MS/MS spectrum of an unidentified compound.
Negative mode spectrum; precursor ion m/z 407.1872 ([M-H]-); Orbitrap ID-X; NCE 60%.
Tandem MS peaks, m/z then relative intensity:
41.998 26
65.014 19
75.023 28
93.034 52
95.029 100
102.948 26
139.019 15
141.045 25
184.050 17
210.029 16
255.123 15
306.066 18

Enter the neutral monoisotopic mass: 408.1962. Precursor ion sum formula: C23H24FN4O2-. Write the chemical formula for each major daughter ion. 95.029 C6H4F-; 93.034 C6H5O-; 75.023 C6H3-. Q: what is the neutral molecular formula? C23H25FN4O2. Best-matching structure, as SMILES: c1ccc(-n2ncc(C(=O)N(CCC)CCC)c2NC(=O)c2cccc(F)c2)cc1.
